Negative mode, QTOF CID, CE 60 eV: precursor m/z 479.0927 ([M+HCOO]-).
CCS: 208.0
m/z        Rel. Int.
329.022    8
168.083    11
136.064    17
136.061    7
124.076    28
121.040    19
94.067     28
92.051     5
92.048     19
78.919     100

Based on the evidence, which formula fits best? C19H23BrN4O3. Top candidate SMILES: CC1(Cn2cc(C(=O)NC3(c4cccc(Br)c4)CCOCC3)nn2)COC1. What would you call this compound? N-[4-(3-bromophenyl)oxan-4-yl]-1-[(3-methyloxetan-3-yl)methyl]-1H-1,2,3-triazole-4-carboxamide.
